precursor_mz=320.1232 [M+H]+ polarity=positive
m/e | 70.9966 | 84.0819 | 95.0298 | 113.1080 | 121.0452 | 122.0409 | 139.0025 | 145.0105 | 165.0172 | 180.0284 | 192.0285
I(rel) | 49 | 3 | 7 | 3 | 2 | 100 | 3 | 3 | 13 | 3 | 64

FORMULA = C16H18FN3OS
GROUPS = lactam; tertiary amine; benzene ring; thiazole; aryl fluoride
SMILES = C1(=O)NCCCN(Cc2csc(-c3ccc(F)cc3)n2)C1C
INSTRUMENT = Bruker timsTOF Pro 2
COLLISION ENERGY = 60 eV
CCS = 170.3
